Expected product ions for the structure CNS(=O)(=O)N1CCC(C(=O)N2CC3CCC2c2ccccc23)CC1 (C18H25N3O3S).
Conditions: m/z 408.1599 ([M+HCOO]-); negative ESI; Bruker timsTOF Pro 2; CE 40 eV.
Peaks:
362.154 100 [C18H24N3O3S-] | 64.971 8 [HO2S-] | 93.998 6 [CH4NO2S-] | 92.988 5 [CH3NO2S-] | 269.160 4 | 109.008 4 [CH5N2O2S-] | 269.165 4 [C17H21N2O-] | 269.172 3 | 78.973 2 [HNO2S-]
